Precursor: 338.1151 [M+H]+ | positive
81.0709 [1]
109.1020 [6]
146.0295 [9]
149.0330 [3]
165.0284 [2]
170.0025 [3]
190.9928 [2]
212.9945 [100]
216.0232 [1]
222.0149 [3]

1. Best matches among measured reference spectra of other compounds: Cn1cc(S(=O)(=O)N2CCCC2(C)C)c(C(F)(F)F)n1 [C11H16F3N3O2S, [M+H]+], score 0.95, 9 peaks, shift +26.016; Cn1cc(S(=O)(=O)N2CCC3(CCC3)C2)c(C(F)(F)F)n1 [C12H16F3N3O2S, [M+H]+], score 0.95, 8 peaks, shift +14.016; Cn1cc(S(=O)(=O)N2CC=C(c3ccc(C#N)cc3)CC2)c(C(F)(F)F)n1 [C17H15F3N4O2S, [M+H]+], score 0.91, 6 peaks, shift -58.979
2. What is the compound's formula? C13H18F3N3O2S
3. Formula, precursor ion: C13H19F3N3O2S+
4. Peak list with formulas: 212.9945 C5H4F3N2O2S+, 109.1020 C8H13+
5. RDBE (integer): 5
6. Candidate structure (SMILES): Cn1cc(S(=O)(=O)N2CC(C)(C)C2C2CC2)c(C(F)(F)F)n1
7. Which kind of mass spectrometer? Bruker timsTOF Pro 2
8. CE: 40 eV
9. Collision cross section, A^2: 164.9
